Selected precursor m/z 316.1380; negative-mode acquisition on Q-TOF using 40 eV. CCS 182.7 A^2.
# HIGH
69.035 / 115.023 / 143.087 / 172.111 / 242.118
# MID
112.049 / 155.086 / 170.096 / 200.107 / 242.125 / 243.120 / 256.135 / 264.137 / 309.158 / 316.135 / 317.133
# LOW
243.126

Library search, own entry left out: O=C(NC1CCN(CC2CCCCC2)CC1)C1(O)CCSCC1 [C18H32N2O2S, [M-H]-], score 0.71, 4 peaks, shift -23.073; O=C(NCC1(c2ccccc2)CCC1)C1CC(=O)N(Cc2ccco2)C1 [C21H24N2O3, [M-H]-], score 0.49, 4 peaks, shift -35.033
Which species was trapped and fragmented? [M-H]-
Neutral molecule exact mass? 317.1449
Which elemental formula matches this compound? C18H23NO2S
Main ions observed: 264.137 C18H18NO-; 242.118 C15H16NO2-; 172.111 C12H14N-; 170.096 C12H12N-; 155.086 C12H11-; 143.087 C11H11-; 115.023 C5H7OS-; 69.035 C4H5O-
Give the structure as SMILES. O=C(NCC1C2CCc3ccccc3C21)C1(O)CCSCC1
